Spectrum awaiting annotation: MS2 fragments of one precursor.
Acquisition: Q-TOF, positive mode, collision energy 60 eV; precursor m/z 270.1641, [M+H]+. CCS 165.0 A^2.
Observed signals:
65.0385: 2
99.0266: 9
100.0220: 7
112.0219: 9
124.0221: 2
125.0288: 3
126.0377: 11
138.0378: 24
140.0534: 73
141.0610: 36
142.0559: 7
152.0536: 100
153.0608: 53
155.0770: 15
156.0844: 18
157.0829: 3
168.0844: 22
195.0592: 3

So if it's [M+H]+, the molecule itself is 270.1641 - 1.0073 = 269.1568 Da.
11 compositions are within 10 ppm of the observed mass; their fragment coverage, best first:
C13H23N3OS +2.4 ppm, 97%
C10H21F2N3O3 +6.4 ppm, 3%
C11H25FNO3P +4.5 ppm, 2%
The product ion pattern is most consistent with C13H23N3OS (mass error +2.4 ppm, RDBE 4).
So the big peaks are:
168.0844 C9H14NS+, loss of C4H10N2O
156.0844 C8H14NS+, loss of C5H10N2O
153.0608 C8H11NS+, loss of C5H13N2O
152.0536 C8H10NS+, loss of C5H14N2O
141.0610 C7H11NS+, loss of C6H13N2O
140.0534 C7H10NS+, loss of C6H14N2O
138.0378 C7H8NS+, loss of C6H16N2O
The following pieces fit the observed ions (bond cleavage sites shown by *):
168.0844 *CCc1nc(C(C)(C)C)cs1
156.0844 *Cc1nc(C(C)(C)C)cs1
153.0608 *Cc1nc(C(C)(C)C)cs1
152.0536 *Cc1nc(C(C)(C)C)cs1
Taken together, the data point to 1-[2-(4-tert-butyl-1,3-thiazol-2-yl)ethyl]-3-(propan-2-yl)urea (C13H23N3OS; CC(C)NC(=O)NCCc1nc(C(C)(C)C)cs1).
